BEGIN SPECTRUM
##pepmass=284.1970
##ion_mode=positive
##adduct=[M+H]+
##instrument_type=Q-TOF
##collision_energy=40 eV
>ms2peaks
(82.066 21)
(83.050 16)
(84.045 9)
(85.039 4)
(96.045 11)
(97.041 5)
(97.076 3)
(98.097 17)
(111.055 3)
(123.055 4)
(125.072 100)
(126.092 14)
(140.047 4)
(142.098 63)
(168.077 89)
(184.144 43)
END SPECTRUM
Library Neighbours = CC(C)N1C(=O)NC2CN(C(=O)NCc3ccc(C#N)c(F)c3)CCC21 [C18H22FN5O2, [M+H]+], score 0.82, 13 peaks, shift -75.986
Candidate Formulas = C14H25N3O3 (+0.5 ppm), C11H26FN3O4 (-3.6 ppm), C14H28ClF2N (+6.7 ppm), C12H24F3N3O (+9.1 ppm); 10 CHNOPSFCl formulas within 10 ppm
Formula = C14H25N3O3
Groups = amide; alcohol; urea; piperidine
Name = (3aR,7aS)-5-(3-hydroxy-3-methylbutanoyl)-1-(propan-2-yl)-octahydro-1H-imidazo[4,5-c]pyridin-2-one
Smiles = CC(C)N1C(=O)NC2CN(C(=O)CC(C)(C)O)CCC21
